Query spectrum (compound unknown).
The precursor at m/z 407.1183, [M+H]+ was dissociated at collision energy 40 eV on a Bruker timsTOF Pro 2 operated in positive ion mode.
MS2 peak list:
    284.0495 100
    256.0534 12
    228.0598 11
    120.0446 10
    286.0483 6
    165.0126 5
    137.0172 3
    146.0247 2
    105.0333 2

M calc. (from [M+H]+): 407.1183 - 1.0073 = 406.1110 Da
Of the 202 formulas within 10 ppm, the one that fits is C21H18N4O3S (+2.6 ppm, RDBE 15).
Fragment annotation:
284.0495 C14H10N3O2S+, loss of C7H9NO
256.0534 C13H10N3OS+, loss of C8H9NO2
228.0598 C12H10N3S+, loss of C9H9NO3
165.0126 C7H5N2OS+, loss of C14H14N2O2
120.0446 C7H6NO+, loss of C14H13N3O2S
Structural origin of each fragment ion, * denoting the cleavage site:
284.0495 *C(=O)c1ccc(NCc2cc(=O)n3ccsc3n2)cc1
256.0534 *c1ccc(NCc2cc(=O)n3ccsc3n2)cc1
165.0126 *Cc1cc(=O)n2ccsc2n1
120.0446 *Nc1ccc(OC)cc1
All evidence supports C21H18N4O3S with the connectivity COc1ccc(NC(=O)c2ccc(NCc3cc(=O)n4ccsc4n3)cc2)cc1.
